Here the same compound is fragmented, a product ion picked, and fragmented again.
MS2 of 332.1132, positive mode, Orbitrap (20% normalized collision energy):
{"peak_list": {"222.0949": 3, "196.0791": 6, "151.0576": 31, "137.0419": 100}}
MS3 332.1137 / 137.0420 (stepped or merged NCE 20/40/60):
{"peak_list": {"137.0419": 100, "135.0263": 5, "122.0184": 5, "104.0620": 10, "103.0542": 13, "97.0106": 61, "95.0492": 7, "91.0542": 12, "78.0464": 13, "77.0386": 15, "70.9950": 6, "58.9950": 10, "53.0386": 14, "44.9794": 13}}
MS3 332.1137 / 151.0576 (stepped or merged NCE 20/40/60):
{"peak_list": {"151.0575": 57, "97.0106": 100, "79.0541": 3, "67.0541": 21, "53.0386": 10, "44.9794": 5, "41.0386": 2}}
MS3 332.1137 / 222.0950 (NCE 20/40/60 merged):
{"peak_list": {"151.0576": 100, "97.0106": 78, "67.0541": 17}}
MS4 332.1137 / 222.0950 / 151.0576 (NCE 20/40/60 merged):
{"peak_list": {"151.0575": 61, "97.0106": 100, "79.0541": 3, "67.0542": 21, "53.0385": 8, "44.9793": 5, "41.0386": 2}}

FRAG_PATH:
C18H22NOS2+, minus C10H13NOS gives C8H9S+
C18H22NOS2+, minus C9H11NOS gives C9H11S+
C18H22NOS2+, minus C6H6S gives C12H16NOS+, minus C3H5NO gives C9H11S+
In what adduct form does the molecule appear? [M+H-H2O]+
Elemental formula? C18H23NO2S2
Candidate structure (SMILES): CC(O)c1ccc(CCNC(=O)C2(c3cccs3)CCCC2)s1
